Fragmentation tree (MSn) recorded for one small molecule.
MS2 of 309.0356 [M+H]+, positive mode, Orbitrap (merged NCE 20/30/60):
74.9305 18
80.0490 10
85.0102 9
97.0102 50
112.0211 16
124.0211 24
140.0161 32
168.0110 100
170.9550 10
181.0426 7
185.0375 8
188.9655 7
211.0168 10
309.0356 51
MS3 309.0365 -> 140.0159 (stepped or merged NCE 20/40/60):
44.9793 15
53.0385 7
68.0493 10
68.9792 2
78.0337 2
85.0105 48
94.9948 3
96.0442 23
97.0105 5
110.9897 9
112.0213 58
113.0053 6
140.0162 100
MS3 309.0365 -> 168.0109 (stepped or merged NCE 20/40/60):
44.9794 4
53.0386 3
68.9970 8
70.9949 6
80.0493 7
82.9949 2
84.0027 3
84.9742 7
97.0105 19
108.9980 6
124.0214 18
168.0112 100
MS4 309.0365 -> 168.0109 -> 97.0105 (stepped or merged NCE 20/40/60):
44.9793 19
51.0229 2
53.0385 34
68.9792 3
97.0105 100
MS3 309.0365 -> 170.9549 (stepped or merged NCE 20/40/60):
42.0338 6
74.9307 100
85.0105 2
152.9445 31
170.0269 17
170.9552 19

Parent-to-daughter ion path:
C13H13N2O3S2+ -(C7H7NO2S)-> C6H6NOS+
C13H13N2O3S2+ -(C6H7NOS)-> C7H6NO2S+ -(C2HNO2)-> C5H5S+
FORMULA: C13H12N2O3S2
SMILES: CC(=NNC(=O)Cc1cccs1)c1ccc(C(=O)O)s1
